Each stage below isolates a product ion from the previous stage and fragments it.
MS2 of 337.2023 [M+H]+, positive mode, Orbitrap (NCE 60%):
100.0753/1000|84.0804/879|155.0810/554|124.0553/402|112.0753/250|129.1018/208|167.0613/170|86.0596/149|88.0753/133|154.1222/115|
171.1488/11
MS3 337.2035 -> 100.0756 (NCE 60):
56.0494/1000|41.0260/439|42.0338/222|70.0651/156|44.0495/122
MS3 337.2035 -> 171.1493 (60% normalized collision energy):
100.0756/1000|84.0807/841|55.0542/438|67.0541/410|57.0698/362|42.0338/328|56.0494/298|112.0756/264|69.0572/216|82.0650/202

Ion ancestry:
C17H26FN4O2+ -(C12H16FN3O)-> C5H10NO+
C17H26FN4O2+ -(C8H7FN2O)-> C9H19N2O+
MolecularFormula: C17H25FN4O2
Structure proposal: CC(NC(=O)N1CC(C)C(N2CCOCC2)C1)c1cncc(F)c1
